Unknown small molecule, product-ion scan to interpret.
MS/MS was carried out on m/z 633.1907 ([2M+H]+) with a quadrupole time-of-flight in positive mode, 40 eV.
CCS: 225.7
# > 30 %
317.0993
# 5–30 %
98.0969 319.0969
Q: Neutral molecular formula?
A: C13H20N2O3S2
Q: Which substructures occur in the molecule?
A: amide; sulfone; secondary amine; thiophene
Q: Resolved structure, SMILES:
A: CS(=O)(=O)c1ccc(CNC(=O)C2CCCCCN2)s1
